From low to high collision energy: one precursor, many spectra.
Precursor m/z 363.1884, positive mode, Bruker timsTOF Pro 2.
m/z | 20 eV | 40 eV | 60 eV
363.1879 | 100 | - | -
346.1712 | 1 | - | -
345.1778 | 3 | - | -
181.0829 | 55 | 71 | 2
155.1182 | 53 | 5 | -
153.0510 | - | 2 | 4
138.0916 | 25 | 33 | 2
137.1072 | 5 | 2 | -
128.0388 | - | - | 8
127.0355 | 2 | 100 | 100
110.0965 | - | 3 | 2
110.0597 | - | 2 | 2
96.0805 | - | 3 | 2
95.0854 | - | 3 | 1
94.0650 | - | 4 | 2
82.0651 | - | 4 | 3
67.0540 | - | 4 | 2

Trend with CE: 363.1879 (C20H25F2N2O2+) dominant early, 127.0355 (C7H5F2+) dominant late.
{"adduct": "[M+H]+", "fragments": "181.0829 C11H11F2+, 155.1182 C8H15N2O+, 138.0916 C8H12NO+, 127.0355 C7H5F2+", "formula": "C20H24F2N2O2", "smiles": "C1(C(=O)NC2CCC(=O)NC23CCC3)(c2cc(F)cc(F)c2)CCCC1", "name": "1-(3,5-difluorophenyl)-N-{6-oxo-5-azaspiro[3.5]nonan-9-yl}cyclopentane-1-carboxamide"}
